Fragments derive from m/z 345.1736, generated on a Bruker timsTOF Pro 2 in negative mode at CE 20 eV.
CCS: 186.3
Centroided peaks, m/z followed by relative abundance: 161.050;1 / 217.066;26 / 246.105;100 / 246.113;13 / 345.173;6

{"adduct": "[M-H]-", "formula": "C18H23FN4O2", "precursor_ion": "C18H22FN4O2-", "smiles": "CCN(CC(=O)NC(C)(C)C)C(=O)c1ccc(-n2cccn2)c(F)c1"}
